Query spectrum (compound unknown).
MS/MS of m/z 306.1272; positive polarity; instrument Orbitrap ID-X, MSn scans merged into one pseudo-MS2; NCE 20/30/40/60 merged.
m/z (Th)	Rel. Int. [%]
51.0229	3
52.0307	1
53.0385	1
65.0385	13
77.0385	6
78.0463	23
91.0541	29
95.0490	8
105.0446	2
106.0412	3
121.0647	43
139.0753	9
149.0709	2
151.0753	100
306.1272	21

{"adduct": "[M+H]+", "formula": "C15H19N3O2S", "smiles": "c1(OC)cc(OC)ccc1CNc1nc(SC)ncc1C"}
